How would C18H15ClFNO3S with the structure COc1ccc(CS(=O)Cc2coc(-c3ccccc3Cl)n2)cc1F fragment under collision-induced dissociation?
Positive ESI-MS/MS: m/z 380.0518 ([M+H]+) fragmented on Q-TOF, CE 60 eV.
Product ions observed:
139.0560, int 100 C8H8FO+
77.0389, int 21 C6H5+
105.0338, int 17 C7H5O+
109.0448, int 7 C7H6F+
124.0325, int 6
96.0369, int 6 C6H5F+
91.0546, int 3 C7H7+
CCS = 170.5
